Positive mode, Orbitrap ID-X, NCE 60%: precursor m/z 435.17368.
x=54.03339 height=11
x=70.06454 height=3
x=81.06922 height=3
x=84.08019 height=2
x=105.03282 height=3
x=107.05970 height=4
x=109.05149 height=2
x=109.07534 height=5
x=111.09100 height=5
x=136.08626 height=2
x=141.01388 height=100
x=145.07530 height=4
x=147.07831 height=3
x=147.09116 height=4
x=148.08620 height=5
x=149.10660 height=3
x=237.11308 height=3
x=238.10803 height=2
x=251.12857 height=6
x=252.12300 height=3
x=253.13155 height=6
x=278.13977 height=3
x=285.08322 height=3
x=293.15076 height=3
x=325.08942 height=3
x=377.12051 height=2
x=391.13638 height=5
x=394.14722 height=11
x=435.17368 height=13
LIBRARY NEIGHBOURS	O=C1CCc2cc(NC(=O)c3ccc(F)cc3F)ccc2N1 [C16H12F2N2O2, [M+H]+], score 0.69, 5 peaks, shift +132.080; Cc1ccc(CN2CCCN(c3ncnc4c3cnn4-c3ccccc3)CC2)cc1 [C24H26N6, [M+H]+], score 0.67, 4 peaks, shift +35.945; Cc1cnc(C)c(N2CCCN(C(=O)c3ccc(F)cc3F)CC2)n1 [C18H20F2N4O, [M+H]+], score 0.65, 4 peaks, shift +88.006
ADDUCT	[M+H]+
CANDIDATE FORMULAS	C23H20F2N6O (-0.6 ppm), C12H29Cl2FN10S (+1.3 ppm), C19H32Cl2N4OS (-2.3 ppm), C22H33ClF2S2 (-3.7 ppm); 98 CHNOPSFCl formulas within 5 ppm
FORMULA	C23H20F2N6O
FRAGMENTS	278.13977 C16H16N5+; 111.09100 C6H11N2+; 109.07534 C6H9N2+; 107.05970 C6H7N2+
SMILES	Cc1nn(-c2ccc(Nc3ccc(NC(=O)c4c(F)cccc4F)cc3)nn2)c(C)c1C
